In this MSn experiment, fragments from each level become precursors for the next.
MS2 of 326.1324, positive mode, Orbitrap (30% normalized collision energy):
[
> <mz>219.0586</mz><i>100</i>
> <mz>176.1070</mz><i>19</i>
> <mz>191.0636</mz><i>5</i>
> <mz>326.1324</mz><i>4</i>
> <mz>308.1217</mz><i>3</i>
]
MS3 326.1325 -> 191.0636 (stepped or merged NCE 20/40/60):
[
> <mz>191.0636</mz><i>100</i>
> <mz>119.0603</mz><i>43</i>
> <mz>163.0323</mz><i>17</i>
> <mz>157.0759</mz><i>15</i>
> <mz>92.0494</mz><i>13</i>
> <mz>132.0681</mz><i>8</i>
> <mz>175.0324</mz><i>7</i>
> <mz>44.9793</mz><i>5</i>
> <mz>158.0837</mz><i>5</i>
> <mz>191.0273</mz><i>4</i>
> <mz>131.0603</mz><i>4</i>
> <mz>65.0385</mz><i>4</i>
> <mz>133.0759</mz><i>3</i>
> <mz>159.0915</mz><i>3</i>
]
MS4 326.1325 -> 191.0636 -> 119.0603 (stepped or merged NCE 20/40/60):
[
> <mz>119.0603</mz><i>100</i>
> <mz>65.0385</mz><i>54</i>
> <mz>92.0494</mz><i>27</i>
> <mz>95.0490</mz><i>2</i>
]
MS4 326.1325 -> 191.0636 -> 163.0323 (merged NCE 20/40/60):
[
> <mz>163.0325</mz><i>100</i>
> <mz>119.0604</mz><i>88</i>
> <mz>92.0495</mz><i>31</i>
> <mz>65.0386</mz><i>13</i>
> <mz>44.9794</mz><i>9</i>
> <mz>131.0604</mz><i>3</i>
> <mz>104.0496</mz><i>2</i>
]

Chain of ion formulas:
C18H20N3OS+ -(C8H9NO)-> C10H11N2S+ -(C3H4S)-> C7H7N2+
C18H20N3OS+ -(C8H9NO)-> C10H11N2S+ -(C2H4)-> C8H7N2S+
Which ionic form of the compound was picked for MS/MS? [M+H]+. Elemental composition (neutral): C18H19N3OS. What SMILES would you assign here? CCn1c(SCC(=O)Nc2ccc(C)cc2)nc2ccccc21.
